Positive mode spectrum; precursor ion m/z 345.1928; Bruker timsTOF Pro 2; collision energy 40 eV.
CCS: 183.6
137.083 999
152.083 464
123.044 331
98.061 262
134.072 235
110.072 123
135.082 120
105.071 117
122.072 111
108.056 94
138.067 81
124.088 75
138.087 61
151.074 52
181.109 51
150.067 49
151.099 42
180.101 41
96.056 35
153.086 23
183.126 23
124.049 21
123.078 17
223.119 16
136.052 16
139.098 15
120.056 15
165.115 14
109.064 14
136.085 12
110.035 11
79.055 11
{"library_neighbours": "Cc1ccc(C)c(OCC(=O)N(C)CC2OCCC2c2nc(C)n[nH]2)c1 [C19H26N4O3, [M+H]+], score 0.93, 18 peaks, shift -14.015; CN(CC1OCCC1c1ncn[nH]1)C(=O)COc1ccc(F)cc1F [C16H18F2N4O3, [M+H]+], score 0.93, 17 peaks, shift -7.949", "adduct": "[M+H]+", "neutral_mass": "344.1848", "candidate_formulas": "C11H30ClN6O2P (-0.3 ppm), C18H24N4O3 (+2.0 ppm), C18H24F4N2 (-5.9 ppm); 43 CHNOPSFCl formulas within 10 ppm", "formula": "C18H24N4O3", "smiles": "Cc1cccc(C)c1OCC(=O)N(C)CC1OCCC1c1ncn[nH]1"}
